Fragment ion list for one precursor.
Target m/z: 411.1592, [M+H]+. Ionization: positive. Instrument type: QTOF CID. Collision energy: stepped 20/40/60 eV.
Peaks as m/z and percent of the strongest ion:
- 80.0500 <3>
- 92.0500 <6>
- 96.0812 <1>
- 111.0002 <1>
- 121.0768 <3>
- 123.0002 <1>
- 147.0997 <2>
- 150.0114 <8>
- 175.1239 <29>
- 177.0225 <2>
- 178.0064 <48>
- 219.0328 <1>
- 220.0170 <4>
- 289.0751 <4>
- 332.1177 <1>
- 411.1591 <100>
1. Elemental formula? C22H23ClN4O2
2. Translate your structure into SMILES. Cc1onc(-c2ccccc2Cl)c1C(=O)NC1CCN(Cc2ccncc2)CC1
3. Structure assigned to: 3-(2-chlorophenyl)-5-methyl-N-{1-[(pyridin-4-yl)methyl]piperidin-4-yl}-1,2-oxazole-4-carboxamide
